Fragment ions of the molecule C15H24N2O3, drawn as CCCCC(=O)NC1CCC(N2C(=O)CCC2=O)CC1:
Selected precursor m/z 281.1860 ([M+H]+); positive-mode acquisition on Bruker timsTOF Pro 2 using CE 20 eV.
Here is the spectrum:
above 30% of base peak | 197.129 [C10H17N2O2+]
5-30% | 100.039 [C4H6NO2+]	180.102 [C10H14NO2+]	281.186 [C15H25N2O3+]
below 5% | 85.065 [C5H9O+]	102.092 [C5H12NO+]
